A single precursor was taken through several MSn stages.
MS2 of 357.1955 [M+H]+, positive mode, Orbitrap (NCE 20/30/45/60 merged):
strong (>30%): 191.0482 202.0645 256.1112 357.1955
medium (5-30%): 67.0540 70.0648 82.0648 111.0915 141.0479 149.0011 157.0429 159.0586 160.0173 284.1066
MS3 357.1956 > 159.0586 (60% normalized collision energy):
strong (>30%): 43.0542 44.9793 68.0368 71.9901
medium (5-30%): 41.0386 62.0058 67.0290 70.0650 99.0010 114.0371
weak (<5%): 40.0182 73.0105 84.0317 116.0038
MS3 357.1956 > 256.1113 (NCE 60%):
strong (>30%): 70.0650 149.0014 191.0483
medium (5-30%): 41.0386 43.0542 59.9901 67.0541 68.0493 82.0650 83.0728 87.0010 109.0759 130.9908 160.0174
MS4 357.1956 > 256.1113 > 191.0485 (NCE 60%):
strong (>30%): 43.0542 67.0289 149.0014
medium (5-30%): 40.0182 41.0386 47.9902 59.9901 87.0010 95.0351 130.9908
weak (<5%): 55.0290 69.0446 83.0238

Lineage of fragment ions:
C16H29N4O3S+ -(C5H11NO)-> C11H18N3O2S+
{"formula": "C16H28N4O3S", "name": "N-(BUTAN-2-YL)-1-{[1-(PROPAN-2-YL)-1H-IMIDAZOL-4-YL]SULFONYL}PIPERIDINE-4-CARBOXAMIDE", "smiles": "CCC(C)NC(=O)C1CCN(S(=O)(=O)c2cn(C(C)C)cn2)CC1"}
